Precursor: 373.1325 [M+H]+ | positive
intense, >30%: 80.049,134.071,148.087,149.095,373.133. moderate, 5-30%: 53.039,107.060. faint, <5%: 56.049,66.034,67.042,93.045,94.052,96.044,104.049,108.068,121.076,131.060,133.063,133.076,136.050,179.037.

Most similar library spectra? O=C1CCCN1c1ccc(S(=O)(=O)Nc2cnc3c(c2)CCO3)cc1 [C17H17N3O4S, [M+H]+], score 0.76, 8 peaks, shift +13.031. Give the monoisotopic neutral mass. 372.1256. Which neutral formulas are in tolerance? C18H20N4O3S (-1.0 ppm), C13H24O12 (-4.2 ppm), C20H21ClF4 (-4.2 ppm); 55 CHNOPSFCl formulas within 5 ppm. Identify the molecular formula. C18H20N4O3S. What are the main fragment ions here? 149.095 C8H11N3+; 148.087 C8H10N3+; 134.071 C7H8N3+; 107.060 C6H7N2+; 53.039 C4H5+. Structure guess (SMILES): c12cc(S(=O)(=O)Nc3cnc(C)nc3C3CC3)ccc1NC(=O)CCC2. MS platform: Orbitrap ID-X, MSn scans merged into one pseudo-MS2. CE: NCE 20/40/45/60 merged.
